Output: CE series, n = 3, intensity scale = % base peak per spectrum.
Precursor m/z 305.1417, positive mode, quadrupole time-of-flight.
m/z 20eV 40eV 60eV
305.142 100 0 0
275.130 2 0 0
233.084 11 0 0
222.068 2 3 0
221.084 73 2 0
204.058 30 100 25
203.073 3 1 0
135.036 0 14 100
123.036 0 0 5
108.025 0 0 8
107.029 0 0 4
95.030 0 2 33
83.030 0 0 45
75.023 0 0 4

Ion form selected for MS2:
[M+H]+
For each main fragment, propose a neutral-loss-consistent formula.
233.084 C11H10FN4O+; 221.084 C10H10FN4O+; 204.058 C10H7FN3O+; 95.030 C6H4F+
Formula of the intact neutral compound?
C15H17FN4O2
Enter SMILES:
Cc1nc(C(=O)NC2CCOCC2)nn1-c1ccc(F)cc1
